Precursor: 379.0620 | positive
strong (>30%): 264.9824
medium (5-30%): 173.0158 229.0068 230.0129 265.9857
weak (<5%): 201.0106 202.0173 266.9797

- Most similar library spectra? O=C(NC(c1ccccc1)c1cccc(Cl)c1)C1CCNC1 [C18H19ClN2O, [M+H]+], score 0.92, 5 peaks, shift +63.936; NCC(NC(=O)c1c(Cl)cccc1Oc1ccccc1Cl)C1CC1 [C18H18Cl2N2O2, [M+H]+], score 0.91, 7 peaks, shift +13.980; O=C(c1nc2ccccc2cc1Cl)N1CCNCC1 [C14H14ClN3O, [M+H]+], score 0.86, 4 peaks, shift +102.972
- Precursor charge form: [M+H]+
- Elemental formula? C18H16Cl2N2O3
- Structure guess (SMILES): c1ccc(Cl)c(Oc2cccc(Cl)c2C(=O)N2CCNC(=O)CC2)c1
- MS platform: Bruker timsTOF Pro 2
- Collision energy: 40 eV
- CCS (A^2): 180.3
